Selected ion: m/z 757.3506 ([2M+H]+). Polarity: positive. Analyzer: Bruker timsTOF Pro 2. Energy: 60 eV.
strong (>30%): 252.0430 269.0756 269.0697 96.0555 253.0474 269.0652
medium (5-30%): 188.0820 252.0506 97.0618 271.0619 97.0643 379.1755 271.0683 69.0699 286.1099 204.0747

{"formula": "C18H26N4O3S", "fragments": "269.0697 C10H13N4O3S+; 188.0820 C10H10N3O+; 96.0555 C4H6N3+; 69.0699 C5H9+", "smiles": "Cn1ncnc1COc1ccc(S(=O)(=O)NC2CCCCCCC2)cc1"}
